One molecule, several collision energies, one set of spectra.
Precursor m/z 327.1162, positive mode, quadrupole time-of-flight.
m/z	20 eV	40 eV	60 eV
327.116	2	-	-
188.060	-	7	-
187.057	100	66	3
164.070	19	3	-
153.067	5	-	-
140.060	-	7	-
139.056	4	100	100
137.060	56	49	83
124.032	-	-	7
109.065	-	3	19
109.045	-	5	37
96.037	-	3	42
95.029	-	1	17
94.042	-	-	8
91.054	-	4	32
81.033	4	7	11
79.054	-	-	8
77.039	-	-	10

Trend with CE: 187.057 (C9H9F2O2+) dominant early, 139.056 (C8H8FO+) dominant late.
PRECURSOR_TYPE: [M+H]+
Which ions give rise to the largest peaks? 187.057 C9H9F2O2+; 164.070 C9H10NO2+; 139.056 C8H8FO+; 137.060 C8H9O2+; 109.065 C7H9O+; 109.045 C7H6F+; 91.054 C7H7+; 81.033 C5H5O+
Give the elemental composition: C15H16F2N2O4
Which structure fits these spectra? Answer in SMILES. COc1ccc(CNC(=O)NCc2ccco2)c(OC(F)F)c1
